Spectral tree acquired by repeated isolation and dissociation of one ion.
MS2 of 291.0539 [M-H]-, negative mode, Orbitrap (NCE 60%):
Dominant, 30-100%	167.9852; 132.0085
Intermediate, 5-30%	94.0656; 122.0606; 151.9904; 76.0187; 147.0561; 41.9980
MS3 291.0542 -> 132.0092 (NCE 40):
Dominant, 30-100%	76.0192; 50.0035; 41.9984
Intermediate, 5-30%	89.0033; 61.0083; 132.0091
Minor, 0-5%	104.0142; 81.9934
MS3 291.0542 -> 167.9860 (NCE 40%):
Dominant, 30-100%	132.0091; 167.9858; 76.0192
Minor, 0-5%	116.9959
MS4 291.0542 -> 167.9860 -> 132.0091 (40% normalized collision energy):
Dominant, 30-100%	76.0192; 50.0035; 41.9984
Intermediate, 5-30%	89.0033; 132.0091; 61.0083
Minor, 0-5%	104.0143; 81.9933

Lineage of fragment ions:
C14H12ClN2O3- -(C7H10ClNO)-> C7H2NO2-
C14H12ClN2O3- -(C7H9NO)-> C7H3ClNO2- -(ClH)-> C7H2NO2-
Question: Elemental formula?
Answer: C14H13ClN2O3
Question: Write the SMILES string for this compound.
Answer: CCc1cc(C(=O)Nc2ccc(Cl)cc2O)cc(=O)[nH]1
